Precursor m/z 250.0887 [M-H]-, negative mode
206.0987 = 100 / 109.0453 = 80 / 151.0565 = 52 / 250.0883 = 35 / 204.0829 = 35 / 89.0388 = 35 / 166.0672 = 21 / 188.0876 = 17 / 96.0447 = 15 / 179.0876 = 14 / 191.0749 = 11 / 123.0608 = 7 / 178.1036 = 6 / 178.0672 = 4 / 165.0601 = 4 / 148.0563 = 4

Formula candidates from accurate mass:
C13H14FNO3 (+0.8 ppm), C9H13N7S (+2.6 ppm), C16H13NO2 (+5.4 ppm), C11H11F2N5 (-9.1 ppm); 16 CHNOPSFCl formulas within 10 ppm
What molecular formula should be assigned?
C13H14FNO3
What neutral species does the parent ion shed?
CO2 (carbon dioxide) to 206.0987
Give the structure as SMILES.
Cc1ccc(C(=O)N(CC(=O)O)C2CC2)cc1F
MS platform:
Bruker timsTOF Pro 2
Energy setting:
stepped 20/40/60 eV
Collision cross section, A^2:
159.8
